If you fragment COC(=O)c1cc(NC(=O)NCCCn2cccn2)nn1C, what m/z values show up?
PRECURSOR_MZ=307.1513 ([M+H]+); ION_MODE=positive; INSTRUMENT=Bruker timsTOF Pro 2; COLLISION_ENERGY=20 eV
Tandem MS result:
high (30-100%): 152.083, 156.077, 182.057 | mid (5-30%): 109.077, 126.103, 239.115, 307.152
